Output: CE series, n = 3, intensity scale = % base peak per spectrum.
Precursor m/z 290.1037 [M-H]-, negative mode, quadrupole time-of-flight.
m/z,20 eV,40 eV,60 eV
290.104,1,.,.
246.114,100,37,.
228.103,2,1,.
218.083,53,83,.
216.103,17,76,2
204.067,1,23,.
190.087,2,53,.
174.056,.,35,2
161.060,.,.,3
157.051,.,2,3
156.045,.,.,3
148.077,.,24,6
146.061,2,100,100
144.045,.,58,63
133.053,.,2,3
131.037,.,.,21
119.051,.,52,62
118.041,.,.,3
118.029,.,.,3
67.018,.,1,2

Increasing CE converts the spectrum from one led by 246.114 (C14H16NO3-) to one led by 146.061 (C9H8NO-).
1. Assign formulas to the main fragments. 246.114 C14H16NO3-; 218.083 C12H12NO3-; 216.103 C13H14NO2-; 204.067 C11H10NO3-; 190.087 C11H12NO2-; 174.056 C10H8NO2-; 148.077 C9H10NO-; 146.061 C9H8NO-
2. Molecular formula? C15H17NO5
3. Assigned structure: O=C(NC(C(=O)O)c1ccc2c(c1)CCO2)C1CCCO1
4. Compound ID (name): 2-(2,3-dihydro-1-benzofuran-5-yl)-2-{[(2S)-oxolan-2-yl]formamido}acetic acid
